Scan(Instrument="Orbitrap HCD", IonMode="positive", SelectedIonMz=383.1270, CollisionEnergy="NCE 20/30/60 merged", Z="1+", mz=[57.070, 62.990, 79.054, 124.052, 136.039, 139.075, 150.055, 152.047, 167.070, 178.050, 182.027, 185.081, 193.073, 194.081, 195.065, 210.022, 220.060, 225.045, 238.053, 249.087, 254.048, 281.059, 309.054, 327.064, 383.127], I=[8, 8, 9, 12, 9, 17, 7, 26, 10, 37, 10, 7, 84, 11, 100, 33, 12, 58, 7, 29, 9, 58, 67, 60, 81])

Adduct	[M+H]+
Formula	C17H22N2O6S
Smiles	CCCCOC(=O)CSc1nnc(-c2cc(OC)c(OC)c(OC)c2)o1
